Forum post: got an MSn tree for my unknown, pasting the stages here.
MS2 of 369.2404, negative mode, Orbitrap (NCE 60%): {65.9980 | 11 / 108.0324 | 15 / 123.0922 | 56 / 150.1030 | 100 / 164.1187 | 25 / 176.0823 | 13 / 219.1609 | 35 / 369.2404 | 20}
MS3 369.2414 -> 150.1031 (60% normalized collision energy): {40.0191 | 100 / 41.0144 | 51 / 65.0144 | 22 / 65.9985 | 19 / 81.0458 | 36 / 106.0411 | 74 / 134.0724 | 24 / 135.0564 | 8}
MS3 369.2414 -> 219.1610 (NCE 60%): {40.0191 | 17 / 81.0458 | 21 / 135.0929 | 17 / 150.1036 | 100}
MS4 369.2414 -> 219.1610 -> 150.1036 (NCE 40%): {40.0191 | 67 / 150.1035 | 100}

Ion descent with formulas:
C20H29N6O- -(C12H17N3O)-> C8H12N3-
C20H29N6O- -(C8H10N2O)-> C12H19N4- -(C4H7N)-> C8H12N3-
- What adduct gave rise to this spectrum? [M-H]-
- Write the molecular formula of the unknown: C20H30N6O
- Deduced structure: Cc1cc(N2CCN(C(=O)c3cn[nH]c3C(C)(C)C)CC2)nc(C(C)C)n1
